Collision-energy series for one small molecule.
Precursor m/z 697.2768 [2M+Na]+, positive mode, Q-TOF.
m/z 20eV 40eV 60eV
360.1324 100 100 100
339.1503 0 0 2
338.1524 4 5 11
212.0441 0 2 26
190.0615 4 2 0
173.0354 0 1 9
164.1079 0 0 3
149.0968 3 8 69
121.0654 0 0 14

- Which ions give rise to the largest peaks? 360.1324 C19H19N3NaO3+, 212.0441 C9H7N3NaO2+, 149.0968 C10H13O+, 121.0654 C8H9O+
- Top-ranked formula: C19H19N3O3
- SMILES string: c1(OC)ccc(C(CC)NC(=O)c2cnc3ccccn3c2=O)cc1
- Putative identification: N-[1-(4-methoxyphenyl)propyl]-4-oxo-4H-pyrido[1,2-a]pyrimidine-3-carboxamide
